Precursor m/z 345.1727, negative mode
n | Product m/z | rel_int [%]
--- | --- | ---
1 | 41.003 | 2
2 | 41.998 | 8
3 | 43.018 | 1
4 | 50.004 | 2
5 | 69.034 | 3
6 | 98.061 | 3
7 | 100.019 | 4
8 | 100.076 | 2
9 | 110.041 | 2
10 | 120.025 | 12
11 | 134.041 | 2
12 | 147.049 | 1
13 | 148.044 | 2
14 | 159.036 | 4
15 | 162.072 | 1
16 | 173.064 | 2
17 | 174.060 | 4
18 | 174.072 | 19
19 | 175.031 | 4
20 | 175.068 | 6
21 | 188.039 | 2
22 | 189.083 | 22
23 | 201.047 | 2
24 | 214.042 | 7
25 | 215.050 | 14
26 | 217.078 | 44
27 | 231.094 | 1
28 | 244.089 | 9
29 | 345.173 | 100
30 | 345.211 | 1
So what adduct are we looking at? [M-H]-
Possible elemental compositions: C18H23FN4O2 (-1.5 ppm), C21H22N4O (+1.8 ppm), C17H30O5S (-4.1 ppm), C15H24F2N4O3 (-4.8 ppm); 24 CHNOPSFCl formulas within 5 ppm
What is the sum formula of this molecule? C18H23FN4O2
Informative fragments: 41.998 = cyanate
Annotated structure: c1(CCC)c(NC(=O)N2CCC(O)CC2)cnn1-c1cccc(F)c1
Instrument: Orbitrap ID-X, MSn scans merged into one pseudo-MS2
Energy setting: merged NCE 20/40/45/60
